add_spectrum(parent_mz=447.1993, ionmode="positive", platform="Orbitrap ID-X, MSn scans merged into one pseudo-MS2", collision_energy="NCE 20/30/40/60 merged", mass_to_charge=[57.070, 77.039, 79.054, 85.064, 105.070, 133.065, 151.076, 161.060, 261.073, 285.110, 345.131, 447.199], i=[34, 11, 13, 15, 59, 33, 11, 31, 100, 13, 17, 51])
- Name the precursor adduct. [M+Na]+
- formula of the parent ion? C22H32NaO8+
- Write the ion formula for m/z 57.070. C4H9+
- m/z 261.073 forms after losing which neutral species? C10H18O3
- MolecularFormula: C22H32O8
- NPClassifier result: Terpenoids; Monoterpenoids
- Inferred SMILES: CC(=O)OC1CC2C(COC(=O)CC(C)C)=COC(OC(=O)CC(C)C)C2C12CO2
- Putative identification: Didrovaltrate
- Identify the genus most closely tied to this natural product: Valeriana
